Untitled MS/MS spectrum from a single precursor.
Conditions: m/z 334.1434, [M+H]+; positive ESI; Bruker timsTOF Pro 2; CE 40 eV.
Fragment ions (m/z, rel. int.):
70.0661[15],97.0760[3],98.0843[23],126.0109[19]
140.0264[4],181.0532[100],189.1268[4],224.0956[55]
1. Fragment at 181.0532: C9H10ClN2+
2. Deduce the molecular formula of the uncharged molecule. C16H20ClN5O
3. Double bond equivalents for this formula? 9
4. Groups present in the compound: tertiary amine; pyridine; piperazine; aryl chloride
5. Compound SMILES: CN1CCN(Cc2ccncc2Cl)CC1c1nc(C2CC2)no1
6. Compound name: 4-[(3-chloropyridin-4-yl)methyl]-2-(3-cyclopropyl-1,2,4-oxadiazol-5-yl)-1-methylpiperazine
